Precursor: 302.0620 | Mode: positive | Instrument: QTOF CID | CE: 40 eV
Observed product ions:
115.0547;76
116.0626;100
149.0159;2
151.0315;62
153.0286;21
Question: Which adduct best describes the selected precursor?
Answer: [M+H]+
Question: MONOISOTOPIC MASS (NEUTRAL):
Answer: 301.0539
Question: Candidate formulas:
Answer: C10H10F2N5O2P (+2.3 ppm), C13H16ClNO3S (+2.6 ppm), C13H10F3NO4 (-4.9 ppm); 52 CHNOPSFCl formulas within 10 ppm
Question: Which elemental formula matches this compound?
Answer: C13H16ClNO3S
Question: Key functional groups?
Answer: amide, sulfone, benzene ring, aryl chloride
Question: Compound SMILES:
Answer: CS(=O)(=O)CCNC(=O)C1(c2cccc(Cl)c2)CC1
Question: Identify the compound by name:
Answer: 1-(3-chlorophenyl)-N-(2-methanesulfonylethyl)cyclopropane-1-carboxamide
